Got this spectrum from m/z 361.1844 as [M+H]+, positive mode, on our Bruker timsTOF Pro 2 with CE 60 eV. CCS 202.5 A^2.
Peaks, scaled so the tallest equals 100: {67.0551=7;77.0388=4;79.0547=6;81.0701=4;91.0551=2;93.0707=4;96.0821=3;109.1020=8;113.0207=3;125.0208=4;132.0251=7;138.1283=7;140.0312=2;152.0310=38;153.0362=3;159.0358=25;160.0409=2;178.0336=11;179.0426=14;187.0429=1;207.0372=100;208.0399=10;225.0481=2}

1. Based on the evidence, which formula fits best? C19H22F2N4O
2. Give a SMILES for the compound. O=C(NC1CCC2CNCCC2C1)c1ccn(-c2ccc(F)cc2F)n1
